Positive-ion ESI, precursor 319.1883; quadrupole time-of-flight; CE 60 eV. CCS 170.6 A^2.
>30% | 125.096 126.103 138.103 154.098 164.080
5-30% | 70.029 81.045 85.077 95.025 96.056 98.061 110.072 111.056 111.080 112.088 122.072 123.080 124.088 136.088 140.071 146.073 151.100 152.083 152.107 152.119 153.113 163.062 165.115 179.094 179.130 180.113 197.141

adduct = [M+H]+
formula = C15H22N6O2
smiles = O1CCN(C(=O)CCn2ccnc2)CC1c1nc(C(C)C)n[nH]1
